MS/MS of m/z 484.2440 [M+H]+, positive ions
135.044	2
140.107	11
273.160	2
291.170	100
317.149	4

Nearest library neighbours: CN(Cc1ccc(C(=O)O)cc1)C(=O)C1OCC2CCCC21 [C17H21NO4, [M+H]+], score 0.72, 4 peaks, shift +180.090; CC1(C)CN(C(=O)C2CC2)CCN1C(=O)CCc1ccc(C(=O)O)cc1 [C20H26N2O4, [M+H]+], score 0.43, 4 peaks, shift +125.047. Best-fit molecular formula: C26H33N3O6. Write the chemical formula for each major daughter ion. 317.149 C17H21N2O4+; 291.170 C16H23N2O3+; 140.107 C8H14NO+. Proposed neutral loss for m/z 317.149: C9H13NO2. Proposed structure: CCOC(=O)c1c(C)[nH]c(C(=O)N2CCC(C(C)C(=O)NCc3ccc4c(c3)OCO4)CC2)c1C. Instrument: Orbitrap ID-X. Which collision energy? NCE 20.
